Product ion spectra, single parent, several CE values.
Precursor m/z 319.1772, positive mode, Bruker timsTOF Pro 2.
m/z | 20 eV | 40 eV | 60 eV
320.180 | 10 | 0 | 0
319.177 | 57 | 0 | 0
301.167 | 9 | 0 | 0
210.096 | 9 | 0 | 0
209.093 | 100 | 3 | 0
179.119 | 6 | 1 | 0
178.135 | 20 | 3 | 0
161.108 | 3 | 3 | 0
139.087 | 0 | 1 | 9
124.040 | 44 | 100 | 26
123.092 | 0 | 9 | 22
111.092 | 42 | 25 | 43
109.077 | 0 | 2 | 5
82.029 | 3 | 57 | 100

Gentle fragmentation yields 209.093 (C10H13N2O3+) as the main ion, while stronger fragmentation makes 82.029 (C4H4NO+) the main ion.
1. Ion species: [M+H]+
2. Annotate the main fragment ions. 209.093 C10H13N2O3+, 178.135 C10H16N3+, 124.040 C6H6NO2+, 123.092 C7H11N2+, 111.092 C6H11N2+, 82.029 C4H4NO+
3. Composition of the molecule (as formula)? C16H22N4O3
4. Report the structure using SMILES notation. Cc1noc(C)c1C(=O)NC1CCOC1c1c(C)nn(C)c1C
